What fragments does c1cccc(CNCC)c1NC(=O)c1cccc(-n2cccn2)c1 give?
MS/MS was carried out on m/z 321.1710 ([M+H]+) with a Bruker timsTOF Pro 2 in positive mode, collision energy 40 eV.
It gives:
116.050:36 132.045:999 143.061:252 157.076:114 171.056:599 276.114:153
CCS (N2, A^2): 182.9
